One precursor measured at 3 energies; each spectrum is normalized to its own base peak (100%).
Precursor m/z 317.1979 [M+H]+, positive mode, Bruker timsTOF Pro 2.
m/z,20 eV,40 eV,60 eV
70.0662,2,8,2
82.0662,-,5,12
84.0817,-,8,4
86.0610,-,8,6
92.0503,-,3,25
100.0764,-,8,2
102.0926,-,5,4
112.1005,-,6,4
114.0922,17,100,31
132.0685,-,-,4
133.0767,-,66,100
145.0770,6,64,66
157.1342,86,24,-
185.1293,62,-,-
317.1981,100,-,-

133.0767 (C8H9N2+) becomes the base peak at high energy, while 317.1981 (C17H25N4O2+) holds that role at low energy.
Q: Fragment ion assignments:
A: 185.1293 C9H17N2O2+, 157.1342 C8H17N2O+, 145.0770 C9H9N2+, 133.0767 C8H9N2+, 114.0922 C6H12NO+, 92.0503 C6H6N+, 82.0662 C5H8N+
Q: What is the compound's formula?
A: C17H24N4O2
Q: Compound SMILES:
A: n12cc(C)ccc1ncc2CN1CCCN(CCOC)C(=O)C1
